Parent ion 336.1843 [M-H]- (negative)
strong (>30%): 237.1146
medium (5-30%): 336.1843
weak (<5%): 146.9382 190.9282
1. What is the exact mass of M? 337.1903
2. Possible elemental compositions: C18H28ClN3O (-1.5 ppm), C11H25ClFN9 (+3.1 ppm), C19H23N5O (+3.9 ppm), C14H29FN3O3P (-4.4 ppm); 12 CHNOPSFCl formulas within 5 ppm
3. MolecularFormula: C19H23N5O
4. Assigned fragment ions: 237.1146 C14H13N4-
5. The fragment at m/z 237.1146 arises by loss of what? C5H9NO
6. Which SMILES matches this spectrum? CCCCNC(=O)Cc1c(C)nc2nc(-c3ccccc3)nn2c1C
7. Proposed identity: N-BUTYL-2-{5,7-DIMETHYL-2-PHENYL-[1,2,4]TRIAZOLO[1,5-A]PYRIMIDIN-6-YL}ACETAMIDE
8. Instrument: Orbitrap ID-X
9. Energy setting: NCE 20
